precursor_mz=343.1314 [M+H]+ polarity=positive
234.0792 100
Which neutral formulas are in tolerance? C16H15FN6O2 (+0.2 ppm), C18H19ClN4O (-1.8 ppm), C10H21Cl2FN8 (-2.6 ppm); 38 CHNOPSFCl formulas within 5 ppm
What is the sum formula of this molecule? C18H19ClN4O
Which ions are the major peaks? 234.0792 C12H13ClN3+
Assigned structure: Cc1cc(OCC2CCN(c3ncc(C#N)cc3Cl)CC2)ccn1
Which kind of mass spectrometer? Orbitrap ID-X
CE: 20% (normalized)
